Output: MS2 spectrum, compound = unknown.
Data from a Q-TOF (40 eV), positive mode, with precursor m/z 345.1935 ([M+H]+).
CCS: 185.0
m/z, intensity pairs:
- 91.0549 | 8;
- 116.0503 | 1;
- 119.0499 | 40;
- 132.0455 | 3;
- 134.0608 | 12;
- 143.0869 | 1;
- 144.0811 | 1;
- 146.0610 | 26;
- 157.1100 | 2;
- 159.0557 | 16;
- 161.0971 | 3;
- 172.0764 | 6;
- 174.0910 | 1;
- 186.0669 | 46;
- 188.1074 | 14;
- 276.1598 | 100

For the [M+H]+ case the neutral comes to 345.1935 - 1.0073 = 344.1862 Da.
Note: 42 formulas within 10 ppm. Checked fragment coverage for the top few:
C15H25FN4O4 +0.7 ppm, 88%
C9H26FN8O3P +3.7 ppm, 81%
C18H24N4O3 +4.0 ppm, 100%
C23H24N2O -7.7 ppm, 83%
C11H21FN10O2 +8.5 ppm, 94%
Record: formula C18H24N4O3; mass accuracy +4.0 ppm; RDBE 9; chosen by fragment support.
Going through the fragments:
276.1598 C16H22NO3+, loss of C2H3N3
188.1074 C12H14NO+, loss of C6H11N3O2
186.0669 C10H8N3O+, loss of C8H17NO2
146.0610 C9H8NO+, loss of C9H17N3O2
134.0608 C8H8NO+, loss of C10H17N3O2
119.0499 C8H7O+, loss of C10H18N4O2
91.0549 C7H7+, loss of C11H18N4O3; benzyl/tropylium
Fragments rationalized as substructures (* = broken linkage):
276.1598 *Cc1ccccc1C(=O)N1CC(COC)OC(C)(C)C1
186.0669 *C(=O)c1ccccc1Cn1cncn1
119.0499 *Cc1ccccc1C(*)=O
91.0549 *Cc1ccccc1*
Identified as 6-(methoxymethyl)-2,2-dimethyl-4-{2-[(1H-1,2,4-triazol-1-yl)methyl]benzoyl}morpholine (C18H24N4O3); SMILES: COCC1CN(C(=O)c2ccccc2Cn2cncn2)CC(C)(C)O1
